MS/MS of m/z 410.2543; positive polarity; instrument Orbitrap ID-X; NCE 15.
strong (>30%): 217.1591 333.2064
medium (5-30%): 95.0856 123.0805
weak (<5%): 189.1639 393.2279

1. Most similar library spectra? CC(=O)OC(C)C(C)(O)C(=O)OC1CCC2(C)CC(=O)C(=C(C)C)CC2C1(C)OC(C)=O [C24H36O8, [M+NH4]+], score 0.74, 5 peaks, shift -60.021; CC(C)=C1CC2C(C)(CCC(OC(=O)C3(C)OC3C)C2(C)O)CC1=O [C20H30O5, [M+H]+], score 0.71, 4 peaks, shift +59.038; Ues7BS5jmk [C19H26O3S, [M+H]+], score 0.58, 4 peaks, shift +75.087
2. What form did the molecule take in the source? [M+NH4]+
3. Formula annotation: C22H32O6
4. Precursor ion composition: C22H36NO6+
5. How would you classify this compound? Sesquiterpenoids
6. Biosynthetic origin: Terpenoids; Sesquiterpenoids; Eudesmane sesquiterpenoids
7. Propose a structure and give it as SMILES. CC(=O)OC1(C)C(OC(=O)C2(C)OC2C)CCC2(C)CC(=O)C(=C(C)C)CC21
8. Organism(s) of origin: Pluchea sagittalis, Pluchea chingoyo
